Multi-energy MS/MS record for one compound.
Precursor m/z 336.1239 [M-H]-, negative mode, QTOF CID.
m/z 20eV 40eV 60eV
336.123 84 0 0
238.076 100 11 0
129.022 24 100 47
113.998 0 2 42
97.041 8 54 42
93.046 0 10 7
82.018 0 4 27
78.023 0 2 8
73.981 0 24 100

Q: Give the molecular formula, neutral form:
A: C15H20ClN5O2
Q: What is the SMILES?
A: n1cc(OC2CCCC2NC(=O)c2[nH]nc(CC)c2Cl)cn1C
